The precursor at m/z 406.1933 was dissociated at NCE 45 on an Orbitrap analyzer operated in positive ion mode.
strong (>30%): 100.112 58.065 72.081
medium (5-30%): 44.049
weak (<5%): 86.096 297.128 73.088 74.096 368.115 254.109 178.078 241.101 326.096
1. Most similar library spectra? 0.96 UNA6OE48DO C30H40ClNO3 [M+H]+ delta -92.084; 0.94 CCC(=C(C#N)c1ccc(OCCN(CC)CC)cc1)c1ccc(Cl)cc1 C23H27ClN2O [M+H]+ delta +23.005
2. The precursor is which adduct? [M+H]+
3. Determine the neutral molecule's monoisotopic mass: 405.1859
4. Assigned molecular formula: C26H28ClNO
5. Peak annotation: 100.112 C6H14N+, 86.096 C5H12N+, 72.081 C4H10N+, 58.065 C3H8N+, 44.049 C2H6N+
6. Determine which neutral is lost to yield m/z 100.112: C20H15ClO
7. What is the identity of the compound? Enclomiphene
8. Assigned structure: CCN(CC)CCOc1ccc(C(=C(Cl)c2ccccc2)c2ccccc2)cc1
